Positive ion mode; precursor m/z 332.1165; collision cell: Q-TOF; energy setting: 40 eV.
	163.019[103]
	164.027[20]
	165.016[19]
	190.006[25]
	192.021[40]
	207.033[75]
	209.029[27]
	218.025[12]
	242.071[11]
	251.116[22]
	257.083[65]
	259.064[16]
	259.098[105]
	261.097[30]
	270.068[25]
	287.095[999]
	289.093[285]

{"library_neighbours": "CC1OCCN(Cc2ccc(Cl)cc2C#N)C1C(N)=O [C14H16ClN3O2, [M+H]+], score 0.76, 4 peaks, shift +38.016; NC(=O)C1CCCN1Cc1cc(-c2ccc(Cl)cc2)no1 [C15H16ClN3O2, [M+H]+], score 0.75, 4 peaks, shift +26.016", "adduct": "[M+H]+", "neutral_mass": "331.1088", "candidate_formulas": "C17H18ClN3O2 (+1.4 ppm), C12H23F2NO3S2 (+1.5 ppm), C14H19ClFN3O3 (-2.0 ppm), C14H22Cl2F3N (+3.3 ppm), C15H17ClF3N3 (+8.8 ppm); 58 CHNOPSFCl formulas within 10 ppm", "formula": "C17H18ClN3O2", "fragments": "287.095 C16H16ClN2O+; 259.098 C15H16ClN2+; 257.083 C15H14ClN2+; 207.033 C10H8ClN2O+; 192.021 C10H7ClNO+", "neutral_losses": "CH3NO (formamide (or NH3 + CO)) to 287.095", "groups": "amide, benzene ring, pyridine, aryl chloride", "name": "N-(1-carbamoylcyclohexyl)-8-chloroquinoline-5-carboxamide", "smiles": "NC(=O)C1(NC(=O)c2ccc(Cl)c3ncccc23)CCCCC1"}
